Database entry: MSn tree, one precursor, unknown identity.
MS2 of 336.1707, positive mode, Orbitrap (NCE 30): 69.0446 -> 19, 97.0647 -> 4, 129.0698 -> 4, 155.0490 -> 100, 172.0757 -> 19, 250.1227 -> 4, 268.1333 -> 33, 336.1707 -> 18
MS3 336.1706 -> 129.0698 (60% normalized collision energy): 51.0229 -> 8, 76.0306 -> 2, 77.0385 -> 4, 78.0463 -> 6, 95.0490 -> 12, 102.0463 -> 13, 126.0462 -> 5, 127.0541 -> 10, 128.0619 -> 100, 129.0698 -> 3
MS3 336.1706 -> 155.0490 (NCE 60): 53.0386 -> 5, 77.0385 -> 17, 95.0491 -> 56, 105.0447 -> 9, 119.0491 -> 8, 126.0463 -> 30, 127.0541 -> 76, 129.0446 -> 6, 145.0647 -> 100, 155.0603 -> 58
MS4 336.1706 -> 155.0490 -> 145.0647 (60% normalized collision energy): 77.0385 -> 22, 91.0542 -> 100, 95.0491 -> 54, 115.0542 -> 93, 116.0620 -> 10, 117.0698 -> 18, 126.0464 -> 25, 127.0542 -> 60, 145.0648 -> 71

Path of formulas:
C20H22N3O2+ -(C10H13N3O2)-> C10H9+
C20H22N3O2+ -(C9H15N3O)-> C11H7O+
Adduct	[M+H]+
Formula	C20H21N3O2
Smiles	O=C(NC1CC(Cn2ccnc2)CC1O)c1ccc2ccccc2c1
